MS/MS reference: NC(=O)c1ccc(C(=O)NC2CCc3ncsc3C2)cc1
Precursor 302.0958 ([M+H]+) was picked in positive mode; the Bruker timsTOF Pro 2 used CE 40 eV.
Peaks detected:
```
	mz 77.0385, relInt 9, label C6H5+
	mz 103.0183, relInt 4, label C7H3O+
	mz 104.0495, relInt 8, label C7H6N+
	mz 111.0265, relInt 39, label C6H7S+
	mz 120.0440, relInt 4, label C7H6NO+
	mz 138.0377, relInt 100, label C7H8NS+
	mz 148.0396, relInt 19, label C8H6NO2+
```
